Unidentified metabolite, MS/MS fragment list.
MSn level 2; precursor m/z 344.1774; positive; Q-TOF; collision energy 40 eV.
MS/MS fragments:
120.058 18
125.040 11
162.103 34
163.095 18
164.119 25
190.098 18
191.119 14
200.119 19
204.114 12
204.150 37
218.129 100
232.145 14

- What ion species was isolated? [M+H]+
- Formula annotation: C19H22FN3O2
- Substructure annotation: amide; aniline nitrogen; benzene ring; pyridine; pyrrolidine; aryl fluoride
- Translate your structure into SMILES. CCC(Oc1ccccc1F)C(=O)Nc1cccnc1N1CCCC1
